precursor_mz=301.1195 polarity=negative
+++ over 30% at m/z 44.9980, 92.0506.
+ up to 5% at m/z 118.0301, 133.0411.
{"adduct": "[M+HCOO]-", "formula": "C15H16N2O2", "fragments": "133.0411 C7H5N2O-; 118.0301 C7H4NO-; 92.0506 C6H6N-", "smiles": "O=C(Cc1cccnc1)NC(CO)c1ccccc1", "instrument": "Orbitrap ID-X", "collision_energy": "60% (normalized)"}
